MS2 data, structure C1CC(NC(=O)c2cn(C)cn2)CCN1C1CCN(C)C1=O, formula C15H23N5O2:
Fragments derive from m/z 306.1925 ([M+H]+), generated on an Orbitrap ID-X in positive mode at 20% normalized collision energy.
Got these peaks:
strong (>30%): 306.1921 [C15H24N5O2+] 181.1333 [C10H17N2O+]
medium (5-30%): 127.0864 [C6H11N2O+] 110.0963 [C7H12N+]
weak (<5%): 235.1552 [C12H19N4O+] 192.1129 [C10H14N3O+] 179.1179 [C10H15N2O+]
